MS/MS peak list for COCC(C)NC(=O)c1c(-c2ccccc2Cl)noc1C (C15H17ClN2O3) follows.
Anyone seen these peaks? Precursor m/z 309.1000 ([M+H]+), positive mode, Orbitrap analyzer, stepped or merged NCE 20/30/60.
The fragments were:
strong (>30%): 150.011 [C8H5ClN+] 178.005 [C9H5ClNO+] 277.074 [C14H14ClN2O2+]
medium (5-30%): 43.018 [C2H3O+] 177.022 [C9H6ClN2+] 219.032 [C11H8ClN2O+] 220.016 [C11H7ClNO2+] 309.100 [C15H18ClN2O3+]
weak (<5%): 123.000 139.006
